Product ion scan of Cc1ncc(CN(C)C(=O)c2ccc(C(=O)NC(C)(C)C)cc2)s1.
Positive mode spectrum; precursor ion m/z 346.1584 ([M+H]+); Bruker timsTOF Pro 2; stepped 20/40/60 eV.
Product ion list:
strong (>30%): 105.0338 [C7H5O+] 112.0219 [C5H6NS+] 148.0396 [C8H6NO2+] 273.0698 [C14H13N2O2S+] 290.0966 [C14H16N3O2S+] 346.1592 [C18H24N3O2S+]
medium (5-30%): 70.9954 77.0388 [C6H5+] 103.0181 [C7H3O+] 120.0446 [C7H6NO+] 191.0823 [C10H11N2O2+] 292.0944
